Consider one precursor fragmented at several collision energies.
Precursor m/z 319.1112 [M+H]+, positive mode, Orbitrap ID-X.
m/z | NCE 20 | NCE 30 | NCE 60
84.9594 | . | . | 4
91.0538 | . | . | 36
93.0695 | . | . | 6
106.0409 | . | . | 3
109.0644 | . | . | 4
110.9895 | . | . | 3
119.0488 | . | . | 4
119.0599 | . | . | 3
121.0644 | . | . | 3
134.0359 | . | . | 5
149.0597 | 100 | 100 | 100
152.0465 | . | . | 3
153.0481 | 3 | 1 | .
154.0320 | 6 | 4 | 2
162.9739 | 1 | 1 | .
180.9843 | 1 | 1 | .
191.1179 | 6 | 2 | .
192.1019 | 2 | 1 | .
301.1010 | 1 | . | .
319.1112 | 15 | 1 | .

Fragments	149.0597 C9H9O2+; 91.0538 C7H7+
Formula	C16H18N2O3S
Smiles	COc1c(C)cccc1C(=O)NCCNC(=O)c1cccs1
Name	N-(2-{[(2-methoxy-3-methylphenyl)carbonyl]amino}ethyl)thiophene-2-carboxamide
